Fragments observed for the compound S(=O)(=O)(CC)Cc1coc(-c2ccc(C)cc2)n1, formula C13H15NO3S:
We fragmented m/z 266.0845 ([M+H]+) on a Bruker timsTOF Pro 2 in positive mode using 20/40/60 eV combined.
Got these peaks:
117.070 (100), 172.076 (75, C11H10NO+), 115.054 (51), 91.055 (35, C7H7+), 144.081 (33, C10H10N+), 118.068 (31), 266.085 (15, C13H16NO3S+), 143.073 (3, C10H9N+)
Collision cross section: 157.6
